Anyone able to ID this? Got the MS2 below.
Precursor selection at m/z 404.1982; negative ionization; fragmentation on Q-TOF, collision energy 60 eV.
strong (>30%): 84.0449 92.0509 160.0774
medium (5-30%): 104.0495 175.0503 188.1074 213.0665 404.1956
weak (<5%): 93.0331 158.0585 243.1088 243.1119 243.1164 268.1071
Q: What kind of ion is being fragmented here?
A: [M-H]-
Q: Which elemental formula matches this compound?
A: C24H27N3O3
Q: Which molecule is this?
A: 3-cyclopropaneamido-N-{[3-(piperidine-1-carbonyl)phenyl]methyl}benzamide
Q: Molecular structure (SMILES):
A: O=C(NCc1cccc(C(=O)N2CCCCC2)c1)c1cccc(NC(=O)C2CC2)c1
